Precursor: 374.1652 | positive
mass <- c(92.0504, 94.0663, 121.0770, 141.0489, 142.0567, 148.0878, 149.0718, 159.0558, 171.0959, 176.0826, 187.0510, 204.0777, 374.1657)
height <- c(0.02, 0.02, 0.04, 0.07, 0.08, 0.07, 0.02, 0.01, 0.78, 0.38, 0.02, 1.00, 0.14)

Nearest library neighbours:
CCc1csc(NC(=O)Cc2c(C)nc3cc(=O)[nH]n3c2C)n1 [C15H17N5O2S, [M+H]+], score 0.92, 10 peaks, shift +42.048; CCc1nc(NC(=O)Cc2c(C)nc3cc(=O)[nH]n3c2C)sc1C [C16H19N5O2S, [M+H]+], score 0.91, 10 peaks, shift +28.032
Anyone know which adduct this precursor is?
[M+H]+
What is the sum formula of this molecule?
C18H23N5O2S
Deduced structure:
CCC(C)c1csc(N(C)C(=O)Cc2c(C)nc3cc(=O)[nH]n3c2C)n1
Instrument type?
Bruker timsTOF Pro 2
CE:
stepped 20/40/60 eV
CCS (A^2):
194.8
